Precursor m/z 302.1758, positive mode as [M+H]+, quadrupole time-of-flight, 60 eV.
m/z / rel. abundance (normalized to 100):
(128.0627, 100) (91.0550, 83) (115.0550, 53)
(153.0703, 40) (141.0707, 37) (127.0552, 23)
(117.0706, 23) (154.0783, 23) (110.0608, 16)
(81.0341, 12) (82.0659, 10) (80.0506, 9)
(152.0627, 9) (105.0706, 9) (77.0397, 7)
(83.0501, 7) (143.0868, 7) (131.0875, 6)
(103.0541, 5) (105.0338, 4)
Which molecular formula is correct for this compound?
C18H23NO3
In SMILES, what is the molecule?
O=C(C1CC(O)C1)N1CC2(CCOCC2)C1c1ccccc1
Chemical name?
(1s,3s)-3-{1-phenyl-7-oxa-2-azaspiro[3.5]nonane-2-carbonyl}cyclobutan-1-ol
